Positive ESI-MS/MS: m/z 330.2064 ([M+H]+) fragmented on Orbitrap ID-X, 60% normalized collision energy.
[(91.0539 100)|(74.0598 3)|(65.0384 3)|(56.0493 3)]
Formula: C20H27NO3
Smiles: c1cc(OCC(O)CN(CCO)Cc2ccccc2)c(C)cc1C
